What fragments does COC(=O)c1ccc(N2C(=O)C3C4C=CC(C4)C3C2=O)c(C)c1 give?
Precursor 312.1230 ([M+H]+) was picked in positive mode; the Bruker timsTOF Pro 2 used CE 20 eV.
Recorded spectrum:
{"peak_list": [[312.123, 0.046], [246.077, 1.000], [214.050, 0.265], [202.087, 0.532], [184.076, 0.050]]}
